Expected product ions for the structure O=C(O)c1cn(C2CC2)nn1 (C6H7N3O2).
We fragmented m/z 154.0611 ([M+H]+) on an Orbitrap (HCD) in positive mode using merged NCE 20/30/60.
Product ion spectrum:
- Large (30-100%): 154.0610 [C6H8N3O2+]
- Medium (5-30%): 41.0384 [C3H5+],53.0020,53.0383,56.0492,68.0492
- Small (0-5%): 54.0336,55.0176,80.0491,136.0505 [C6H6N3O+]
